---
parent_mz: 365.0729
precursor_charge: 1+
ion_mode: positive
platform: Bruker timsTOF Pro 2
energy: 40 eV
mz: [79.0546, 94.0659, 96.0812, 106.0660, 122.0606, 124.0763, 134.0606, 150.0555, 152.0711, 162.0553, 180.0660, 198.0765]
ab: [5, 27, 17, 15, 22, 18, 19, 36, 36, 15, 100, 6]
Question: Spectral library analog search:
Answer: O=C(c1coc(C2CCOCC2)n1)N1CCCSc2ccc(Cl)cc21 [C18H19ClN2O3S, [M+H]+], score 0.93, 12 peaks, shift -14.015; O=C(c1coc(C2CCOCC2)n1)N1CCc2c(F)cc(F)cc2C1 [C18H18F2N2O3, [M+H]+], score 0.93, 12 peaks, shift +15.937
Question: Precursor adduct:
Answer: [M+H]+
Question: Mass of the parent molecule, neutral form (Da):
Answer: 364.0648
Question: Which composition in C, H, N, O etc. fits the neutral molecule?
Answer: C17H17ClN2O3S
Question: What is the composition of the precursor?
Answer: C17H18ClN2O3S+
Question: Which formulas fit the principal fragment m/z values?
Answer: 180.0660 C9H10NO3+, 152.0711 C8H10NO2+, 150.0555 C8H8NO2+, 134.0606 C8H8NO+, 124.0763 C7H10NO+, 122.0606 C7H8NO+, 96.0812 C6H10N+, 94.0659 C6H8N+
Question: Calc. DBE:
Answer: 10
Question: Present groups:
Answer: amide; thioether; benzene ring; aryl chloride
Question: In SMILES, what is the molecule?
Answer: O=C(c1coc(C2CCOCC2)n1)N1CCSc2ccc(Cl)cc21
